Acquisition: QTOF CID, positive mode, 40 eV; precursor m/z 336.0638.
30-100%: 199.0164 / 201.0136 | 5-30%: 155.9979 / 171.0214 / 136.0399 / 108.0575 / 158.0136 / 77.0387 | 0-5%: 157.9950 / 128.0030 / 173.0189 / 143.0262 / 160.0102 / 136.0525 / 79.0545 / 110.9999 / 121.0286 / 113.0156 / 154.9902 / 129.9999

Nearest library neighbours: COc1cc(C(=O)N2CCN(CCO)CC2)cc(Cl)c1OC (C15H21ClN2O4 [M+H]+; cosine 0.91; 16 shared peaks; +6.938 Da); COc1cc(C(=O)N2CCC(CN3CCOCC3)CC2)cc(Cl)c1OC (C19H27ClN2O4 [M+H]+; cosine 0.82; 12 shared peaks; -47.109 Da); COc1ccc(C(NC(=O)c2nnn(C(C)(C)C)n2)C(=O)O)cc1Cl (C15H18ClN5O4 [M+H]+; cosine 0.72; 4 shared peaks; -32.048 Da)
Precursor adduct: [M+H]+
Formula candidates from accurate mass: C9H13F4N3O4S (+0.7 ppm), C16H14ClNO5 (+1.4 ppm), C13H15ClFNO6 (-2.0 ppm), C11H12ClF2N5O3 (-9.4 ppm); 92 CHNOPSFCl formulas within 10 ppm
Empirical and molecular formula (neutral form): C16H14ClNO5
Fragment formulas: 199.0164 C9H8ClO3+; 171.0214 C8H8ClO2+; 158.0136 C7H7ClO2+; 155.9979 C7H5ClO2+; 143.0262 C7H8ClO+; 136.0399 C7H6NO2+; 128.0030 C6H5ClO+; 77.0387 C6H5+
Which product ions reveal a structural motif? 77.0387 = phenyl
Structure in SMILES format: COc1cc(C(=O)Nc2ccc3c(c2)OCO3)cc(Cl)c1OC
